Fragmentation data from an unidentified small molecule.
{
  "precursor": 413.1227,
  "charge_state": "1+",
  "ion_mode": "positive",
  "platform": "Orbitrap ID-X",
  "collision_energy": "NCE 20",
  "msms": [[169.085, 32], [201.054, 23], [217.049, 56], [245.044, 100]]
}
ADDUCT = [M+H]+
NEUTRAL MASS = 412.1158
FORMULA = C22H20O8
CLASS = Lignan lactones
NP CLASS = Shikimates and Phenylpropanoids; Lignans
NAME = Podophyllotoxone
SMILES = COc1cc(C2c3cc4c(cc3C(=O)C3COC(=O)C32)OCO4)cc(OC)c1OC
